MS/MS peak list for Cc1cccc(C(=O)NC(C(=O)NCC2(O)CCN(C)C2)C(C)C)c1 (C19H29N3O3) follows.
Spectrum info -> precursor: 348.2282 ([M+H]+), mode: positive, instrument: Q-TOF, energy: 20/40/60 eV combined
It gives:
81.057 4 C5H7N+
84.081 12 C5H10N+
91.055 36 C7H7+
96.081 49 C6H10N+
119.050 100 C8H7O+
131.119 25 C6H15N2O+
190.123 16 C12H16NO+
218.118 6 C13H16NO2+
330.217 2 C19H28N3O2+
348.229 92 C19H30N3O3+
